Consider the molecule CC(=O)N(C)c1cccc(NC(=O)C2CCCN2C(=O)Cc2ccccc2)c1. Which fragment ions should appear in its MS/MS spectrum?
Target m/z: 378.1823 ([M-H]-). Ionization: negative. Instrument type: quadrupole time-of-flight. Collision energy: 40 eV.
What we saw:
intense (30-100%) at m/z 260.141, 163.088.
moderate (5-30%) at m/z 218.130, 121.077.
faint (0-5%) at m/z 232.109.
